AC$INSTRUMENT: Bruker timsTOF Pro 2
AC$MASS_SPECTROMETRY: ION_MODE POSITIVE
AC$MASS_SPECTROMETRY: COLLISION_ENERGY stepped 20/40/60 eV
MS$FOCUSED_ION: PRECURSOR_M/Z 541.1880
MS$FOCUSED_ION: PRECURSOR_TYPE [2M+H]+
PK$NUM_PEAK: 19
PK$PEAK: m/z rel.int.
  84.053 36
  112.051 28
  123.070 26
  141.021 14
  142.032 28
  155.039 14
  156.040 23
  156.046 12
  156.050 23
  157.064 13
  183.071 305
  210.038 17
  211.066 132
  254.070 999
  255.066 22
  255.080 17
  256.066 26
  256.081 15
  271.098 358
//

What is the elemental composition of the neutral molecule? C9H14N6O2S. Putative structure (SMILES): C=CCn1c(N)nnc1SC(C)C(=O)NC(N)=O.
